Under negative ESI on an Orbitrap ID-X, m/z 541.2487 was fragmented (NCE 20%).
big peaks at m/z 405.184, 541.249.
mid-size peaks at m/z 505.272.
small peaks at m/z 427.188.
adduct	[M+Cl]-
candidate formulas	C27H39FN2O6 (+0.2 ppm), C29H43ClO5 (-1.2 ppm), C20H45ClF2N6S2 (-2.1 ppm), C27H42N2O5S (-4.2 ppm); 93 CHNOPSFCl formulas within 5 ppm
formula	C27H42N2O5S
class	Phenylpropanoids and polyketides > Macrolides and analogues > Epothilones and analogues
smiles	CC(=Cc1csc(C)n1)C1CC2OC2(C)CCCC(C)C(O)C(C)C(=O)C(C)(C)C(O)CC(=O)N1
name	Ixabepilone
